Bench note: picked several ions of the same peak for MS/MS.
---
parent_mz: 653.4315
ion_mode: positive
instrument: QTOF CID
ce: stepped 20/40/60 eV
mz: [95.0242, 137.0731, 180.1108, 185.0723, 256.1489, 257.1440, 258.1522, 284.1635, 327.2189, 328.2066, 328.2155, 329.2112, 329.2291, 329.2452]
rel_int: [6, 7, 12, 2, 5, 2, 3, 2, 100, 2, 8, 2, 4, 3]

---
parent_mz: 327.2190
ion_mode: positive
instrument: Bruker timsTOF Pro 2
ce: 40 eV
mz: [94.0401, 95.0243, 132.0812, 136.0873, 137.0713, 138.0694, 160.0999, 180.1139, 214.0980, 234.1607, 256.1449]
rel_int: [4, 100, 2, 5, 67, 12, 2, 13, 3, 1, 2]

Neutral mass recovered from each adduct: 326.2121 from 653.4315 as [2M+H]+, 326.2117 from 327.2190 as [M+H]+.
Q: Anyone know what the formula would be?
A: C19H26N4O
Q: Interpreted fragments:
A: from the [2M+H]+ precursor, 327.2189 C19H27N4O+; 95.0242 C4H3N2O+
Q: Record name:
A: 2-ethyl-4-phenyl-1-[1-(propan-2-yl)-1H-pyrazole-3-carbonyl]piperazine
Q: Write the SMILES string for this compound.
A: CCC1CN(c2ccccc2)CCN1C(=O)c1ccn(C(C)C)n1
